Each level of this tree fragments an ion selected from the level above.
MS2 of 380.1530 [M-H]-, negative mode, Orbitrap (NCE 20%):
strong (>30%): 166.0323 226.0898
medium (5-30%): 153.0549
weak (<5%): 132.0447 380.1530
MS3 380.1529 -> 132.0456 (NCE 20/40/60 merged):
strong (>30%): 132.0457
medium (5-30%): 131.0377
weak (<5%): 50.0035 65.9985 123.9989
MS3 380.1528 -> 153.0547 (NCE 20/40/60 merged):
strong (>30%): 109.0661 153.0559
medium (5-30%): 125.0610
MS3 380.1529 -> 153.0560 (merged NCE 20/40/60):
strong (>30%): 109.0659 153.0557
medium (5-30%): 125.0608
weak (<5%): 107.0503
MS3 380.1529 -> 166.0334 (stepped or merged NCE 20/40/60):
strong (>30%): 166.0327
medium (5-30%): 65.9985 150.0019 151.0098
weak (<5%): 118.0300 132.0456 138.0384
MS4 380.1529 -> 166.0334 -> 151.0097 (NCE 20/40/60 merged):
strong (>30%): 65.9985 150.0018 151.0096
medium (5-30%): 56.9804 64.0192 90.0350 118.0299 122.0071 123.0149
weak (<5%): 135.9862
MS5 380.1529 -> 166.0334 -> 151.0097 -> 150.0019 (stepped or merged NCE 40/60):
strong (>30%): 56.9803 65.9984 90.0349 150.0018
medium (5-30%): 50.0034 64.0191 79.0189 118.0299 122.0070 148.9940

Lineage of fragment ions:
C19H26NO5S- -(C11H20O4S)-> C8H6NO-
C19H26NO5S- -(C11H17NO2S)-> C8H9O3-
C19H26NO5S- -(C11H17NO2S)-> C8H9O3-
C19H26NO5S- -(C11H18O4)-> C8H8NOS- -(CH3)-> C7H5NOS- -(H)-> C7H4NOS-
1. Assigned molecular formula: C19H27NO5S
2. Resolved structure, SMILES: CCc1c(C)sc(NC(=O)C2CCCCC2C(=O)O)c1C(=O)OC(C)C
